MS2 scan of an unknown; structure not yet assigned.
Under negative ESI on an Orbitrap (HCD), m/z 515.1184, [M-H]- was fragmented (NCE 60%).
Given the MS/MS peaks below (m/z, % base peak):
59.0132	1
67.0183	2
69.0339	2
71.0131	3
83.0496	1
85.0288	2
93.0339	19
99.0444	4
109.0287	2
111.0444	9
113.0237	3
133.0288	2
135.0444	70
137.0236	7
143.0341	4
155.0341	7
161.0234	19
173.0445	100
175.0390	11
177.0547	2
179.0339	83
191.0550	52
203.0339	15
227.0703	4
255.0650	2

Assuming [M-H]-, what neutral mass results? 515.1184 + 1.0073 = 516.1257 Da.
The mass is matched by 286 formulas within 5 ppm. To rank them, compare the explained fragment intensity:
C24H19F3N4O6 0.0 ppm, 100%
C22H16N10O6 +0.5 ppm, 100%
C25H24O12 -2.1 ppm, 100%
Fragment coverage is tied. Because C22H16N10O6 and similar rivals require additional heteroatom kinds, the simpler C25H24O12 is chosen (-2.1 ppm; RDBE 14).
Interpretation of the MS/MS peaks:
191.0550 C7H11O6-, loss of C18H12O6; quinate
179.0339 C9H7O4-, loss of C16H16O8; caffeate
173.0445 C7H9O5-, loss of C18H14O7
135.0444 C8H7O2-, loss of C17H16O10
93.0339 C6H5O-, loss of C19H18O11
For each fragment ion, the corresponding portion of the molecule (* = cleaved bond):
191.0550 *OC1C(O)CC(O*)(C(=O)O)CC1O
The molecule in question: 1,4-Dicaffeoylquinic acid (C25H24O12), SMILES O=C(C=Cc1ccc(O)c(O)c1)OC1C(O)CC(OC(=O)C=Cc2ccc(O)c(O)c2)(C(=O)O)CC1O.
Anyone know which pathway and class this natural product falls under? Shikimates and Phenylpropanoids; Phenylpropanoids (C6-C3)
